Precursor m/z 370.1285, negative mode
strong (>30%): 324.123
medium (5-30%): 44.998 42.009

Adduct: [M+HCOO]-
Candidate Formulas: C14H20ClN5O2 (-0.8 ppm), C12H24FN3O2S2 (+2.8 ppm), C10H21FN5O4P (-3.8 ppm), C17H18F3NO2 (+4.1 ppm), C15H15N7O2 (+4.8 ppm); 25 CHNOPSFCl formulas within 5 ppm
Formula: C14H20ClN5O2
Smiles: CCCCn1nnnc1NCc1cc(Cl)c(OC)c(OC)c1
Name: 1-butyl-N-(3-chloro-4,5-dimethoxybenzyl)-1H-tetrazol-5-amine
Instrument: Orbitrap ID-X
Collision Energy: NCE 15%
